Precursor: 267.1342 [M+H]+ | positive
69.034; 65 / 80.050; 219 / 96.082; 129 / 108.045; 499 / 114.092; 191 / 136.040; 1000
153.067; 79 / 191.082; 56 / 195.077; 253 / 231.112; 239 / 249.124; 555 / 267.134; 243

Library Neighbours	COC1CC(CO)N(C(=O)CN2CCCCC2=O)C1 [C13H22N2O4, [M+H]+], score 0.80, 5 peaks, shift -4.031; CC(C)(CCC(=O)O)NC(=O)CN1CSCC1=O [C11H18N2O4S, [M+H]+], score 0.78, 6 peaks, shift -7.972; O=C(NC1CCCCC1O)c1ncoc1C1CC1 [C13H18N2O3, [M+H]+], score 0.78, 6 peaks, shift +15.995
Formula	C13H18N2O4
Neutral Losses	H2O (water) to 249.124, H4O2 (two waters) to 231.112
Smiles	CC1(CO)CC(O)CN1C(=O)c1ncoc1C1CC1
Instrument	Bruker timsTOF Pro 2
Collision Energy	stepped 20/40/60 eV
Ccs	159.7
